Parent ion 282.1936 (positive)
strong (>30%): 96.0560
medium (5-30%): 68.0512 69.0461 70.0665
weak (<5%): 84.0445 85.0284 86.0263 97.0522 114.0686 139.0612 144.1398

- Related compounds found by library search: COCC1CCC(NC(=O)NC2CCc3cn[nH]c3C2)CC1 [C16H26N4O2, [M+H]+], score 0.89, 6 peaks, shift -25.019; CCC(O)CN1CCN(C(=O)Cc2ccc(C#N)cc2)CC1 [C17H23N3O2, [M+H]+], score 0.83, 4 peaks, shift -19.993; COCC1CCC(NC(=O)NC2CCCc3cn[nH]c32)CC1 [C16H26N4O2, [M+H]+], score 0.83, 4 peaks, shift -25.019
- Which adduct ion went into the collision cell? [M+H]+
- Exact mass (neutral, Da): 281.1852
- State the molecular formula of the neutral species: C13H23N5O2
- Anything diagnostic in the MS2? 70.0665 = pyrrolinium (proline/pyrrolidine immonium)
- SMILES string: CC(C)COC1CCN(C(=O)NCc2ncn(C)n2)C1
- Can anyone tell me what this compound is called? N-[(1-methyl-1H-1,2,4-triazol-3-yl)methyl]-3-(2-methylpropoxy)pyrrolidine-1-carboxamide
- Instrument: Bruker timsTOF Pro 2
- CE: 60 eV
